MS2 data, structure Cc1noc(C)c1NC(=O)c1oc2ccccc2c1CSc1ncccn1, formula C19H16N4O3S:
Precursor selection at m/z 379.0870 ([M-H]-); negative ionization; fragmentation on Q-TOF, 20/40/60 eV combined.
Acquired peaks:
111.002 (100, C4H3N2S-), 226.051 (11, C13H8NO3-), 184.041 (8), 241.045 (8, C13H9N2OS-), 379.087 (5, C19H15N4O3S-), 189.078 (4), 296.050 (3)
CCS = 192.7
